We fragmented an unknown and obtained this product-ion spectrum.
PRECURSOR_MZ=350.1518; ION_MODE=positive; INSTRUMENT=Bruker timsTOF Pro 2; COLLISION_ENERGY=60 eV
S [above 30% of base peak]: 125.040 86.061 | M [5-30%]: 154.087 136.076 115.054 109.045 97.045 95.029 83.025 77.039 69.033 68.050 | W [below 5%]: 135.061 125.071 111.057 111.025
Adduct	[M+H]+
Diagnostic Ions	109.045 = fluorobenzyl; 77.039 = phenyl
Formula	C17H20FN3O4
Rdbe	9
Smiles	Cc1noc(C2CC(O)CN2C(=O)CCCOc2ccc(F)cc2)n1
